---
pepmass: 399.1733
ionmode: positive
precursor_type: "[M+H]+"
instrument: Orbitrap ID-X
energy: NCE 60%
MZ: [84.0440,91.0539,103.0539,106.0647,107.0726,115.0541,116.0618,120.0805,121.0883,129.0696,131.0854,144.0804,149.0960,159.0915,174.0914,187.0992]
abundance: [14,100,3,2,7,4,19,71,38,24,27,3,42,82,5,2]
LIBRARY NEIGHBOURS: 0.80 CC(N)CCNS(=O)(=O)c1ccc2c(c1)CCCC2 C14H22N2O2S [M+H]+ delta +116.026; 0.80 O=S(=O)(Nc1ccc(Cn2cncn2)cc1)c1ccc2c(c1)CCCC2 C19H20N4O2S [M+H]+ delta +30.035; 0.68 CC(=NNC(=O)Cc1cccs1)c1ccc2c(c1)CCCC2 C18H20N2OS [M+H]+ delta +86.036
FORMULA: C22H26N2O3S
SMILES: Cc1ccc(N2CC(CNS(=O)(=O)c3ccc4c(c3)CCCC4)CC2=O)cc1
